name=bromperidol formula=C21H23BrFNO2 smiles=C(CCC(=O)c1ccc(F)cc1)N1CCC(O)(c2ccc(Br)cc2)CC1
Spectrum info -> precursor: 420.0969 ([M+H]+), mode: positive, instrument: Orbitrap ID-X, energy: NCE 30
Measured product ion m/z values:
<pre>
165.0712 : 100 C10H10FO+
123.0240 : 9 C7H4FO+
420.0997 : 3
</pre>
